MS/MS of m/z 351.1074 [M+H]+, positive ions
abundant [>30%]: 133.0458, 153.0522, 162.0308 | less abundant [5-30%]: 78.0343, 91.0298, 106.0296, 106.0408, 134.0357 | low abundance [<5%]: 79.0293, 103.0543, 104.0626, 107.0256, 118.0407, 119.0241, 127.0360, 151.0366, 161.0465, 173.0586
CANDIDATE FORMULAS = C16H13F3N4O2 (+3.0 ppm), C10H15F5N4O4 (-3.5 ppm), C12H20FN4O3PS (+6.7 ppm), C14H21F2N2O2PS (-8.1 ppm), C8H21ClFN6O4P (-9.5 ppm); 107 CHNOPSFCl formulas within 10 ppm
FORMULA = C16H13F3N4O2
PRECURSOR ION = C16H14F3N4O2+
SMILES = CC(NC(=O)c1cccn2c(=O)[nH]nc12)c1cccc(C(F)(F)F)c1
INSTRUMENT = Bruker timsTOF Pro 2
COLLISION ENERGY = 60 eV
CCS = 184.0
